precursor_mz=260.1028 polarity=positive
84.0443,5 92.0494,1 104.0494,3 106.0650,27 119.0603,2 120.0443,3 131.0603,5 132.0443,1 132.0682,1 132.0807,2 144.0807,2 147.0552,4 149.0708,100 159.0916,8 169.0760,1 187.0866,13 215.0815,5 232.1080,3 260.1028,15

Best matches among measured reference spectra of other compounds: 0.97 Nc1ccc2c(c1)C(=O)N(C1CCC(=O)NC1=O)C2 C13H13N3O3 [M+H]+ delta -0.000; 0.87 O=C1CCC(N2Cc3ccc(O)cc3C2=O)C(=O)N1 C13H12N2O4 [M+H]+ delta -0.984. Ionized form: [M+H]+. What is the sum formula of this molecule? C13H13N3O3. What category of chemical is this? Isoindolines. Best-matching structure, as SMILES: Nc1cccc2c1CN(C1CCC(=O)NC1=O)C2=O. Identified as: Lenalidomide. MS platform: Orbitrap ID-X. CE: stepped or merged NCE 15/20/60.
